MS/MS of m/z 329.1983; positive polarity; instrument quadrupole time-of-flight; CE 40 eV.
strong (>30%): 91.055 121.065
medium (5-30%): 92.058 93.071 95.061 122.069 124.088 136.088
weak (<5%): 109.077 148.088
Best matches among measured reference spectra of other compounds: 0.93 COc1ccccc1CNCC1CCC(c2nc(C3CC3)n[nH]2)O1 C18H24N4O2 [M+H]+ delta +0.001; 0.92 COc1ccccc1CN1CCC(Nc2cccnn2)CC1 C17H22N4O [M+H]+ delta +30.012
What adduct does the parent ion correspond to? [M+H]+
Formula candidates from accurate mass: C18H24N4O2 (+3.3 ppm), C15H28ClF3N2 (+5.2 ppm), C17H28O6 (+7.4 ppm), C23H24N2 (-8.9 ppm); 27 CHNOPSFCl formulas within 10 ppm
MolecularFormula: C18H24N4O2
Formula, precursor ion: C18H25N4O2+
What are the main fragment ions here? 136.088 C7H10N3+; 121.065 C8H9O+; 95.061 C5H7N2+; 93.071 C7H9+; 91.055 C7H7+
Functional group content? amide, methoxy, secondary amine, benzene ring, pyrrolidine, pyrazole
Which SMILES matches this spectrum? c1ccc(OC)c(CN(C)C(=O)C2CNCC2c2cnn(C)c2)c1
